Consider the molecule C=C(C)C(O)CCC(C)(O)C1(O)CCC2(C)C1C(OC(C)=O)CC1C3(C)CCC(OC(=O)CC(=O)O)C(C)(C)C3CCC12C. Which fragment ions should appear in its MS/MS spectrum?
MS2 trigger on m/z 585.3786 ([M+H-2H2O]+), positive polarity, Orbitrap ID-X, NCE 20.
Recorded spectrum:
strong (>30%): 421.347 [C30H45O+] 525.358 [C33H49O5+]
medium (5-30%): 125.096 [C8H13O+] 325.254 [C23H33O+] 464.268
